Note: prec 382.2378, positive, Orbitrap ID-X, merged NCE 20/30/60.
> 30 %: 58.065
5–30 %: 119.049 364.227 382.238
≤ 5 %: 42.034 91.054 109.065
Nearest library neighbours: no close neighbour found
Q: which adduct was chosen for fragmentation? [M+H]+
Theoretical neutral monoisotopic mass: 381.2304
Which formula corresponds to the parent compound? C24H31NO3
Write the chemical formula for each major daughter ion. 364.227 C24H30NO2+; 119.049 C8H7O+; 58.065 C3H8N+
Class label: Phenylpropanoids and polyketides > Depsides and depsidones
Any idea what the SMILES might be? CN(C)CC(c1ccc(OC(=O)c2ccc(C)cc2)cc1)C1(O)CCCCC1
Substance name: Ansofaxine
